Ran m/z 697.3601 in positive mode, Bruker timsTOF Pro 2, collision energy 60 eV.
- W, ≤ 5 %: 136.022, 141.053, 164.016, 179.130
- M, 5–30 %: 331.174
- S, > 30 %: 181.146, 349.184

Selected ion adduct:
[2M+H]+
Anyone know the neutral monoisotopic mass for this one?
348.1762
What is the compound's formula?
C18H22F2N4O
Best-matching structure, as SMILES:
O=C(CCc1cccc(F)c1F)N1CCC(c2nncn2CC)CC1
